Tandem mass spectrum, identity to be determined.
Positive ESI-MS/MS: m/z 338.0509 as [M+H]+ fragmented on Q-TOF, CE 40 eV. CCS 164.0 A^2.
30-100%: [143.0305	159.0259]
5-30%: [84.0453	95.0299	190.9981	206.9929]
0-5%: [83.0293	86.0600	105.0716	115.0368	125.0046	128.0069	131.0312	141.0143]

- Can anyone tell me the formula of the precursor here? C12H14F2NO6S+
- Assign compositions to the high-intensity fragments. 143.0305 C7H5F2O+; 131.0312 C6H5F2O+; 84.0453 C4H6NO+
- State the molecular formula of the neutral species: C12H13F2NO6S
- Groups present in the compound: carboxylic acid; methoxy; sulfonamide; benzene ring; morpholine; aryl fluoride
- Please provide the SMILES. COc1cc(F)c(S(=O)(=O)N2CCOC(C(=O)O)C2)cc1F
